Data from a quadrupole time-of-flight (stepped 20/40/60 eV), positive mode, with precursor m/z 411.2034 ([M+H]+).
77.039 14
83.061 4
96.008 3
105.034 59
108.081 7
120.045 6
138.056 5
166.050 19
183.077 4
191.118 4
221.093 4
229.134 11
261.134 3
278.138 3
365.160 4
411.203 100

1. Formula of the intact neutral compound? C22H26N4O4
2. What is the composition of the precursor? C22H27N4O4+
3. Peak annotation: 229.134 C14H17N2O+, 166.050 C8H8NO3+, 108.081 C7H10N+, 105.034 C7H5O+, 77.039 C6H5+
4. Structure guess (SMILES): O=C(NCC1CN(C(=O)c2ccccc2)C2CCN1C2)c1ncoc1C1CCCO1
